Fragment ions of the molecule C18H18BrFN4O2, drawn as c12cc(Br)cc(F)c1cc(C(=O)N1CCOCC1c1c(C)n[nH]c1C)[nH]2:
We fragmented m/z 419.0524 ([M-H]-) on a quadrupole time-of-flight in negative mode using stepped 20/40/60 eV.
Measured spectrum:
#Peak m/z|norm. int. (%)
78.918|17
96.045|5
107.061|3
137.072|31
210.944|2
211.951|49
236.946|5
250.962|6
255.942|2
280.973|100
298.985|3
419.052|93
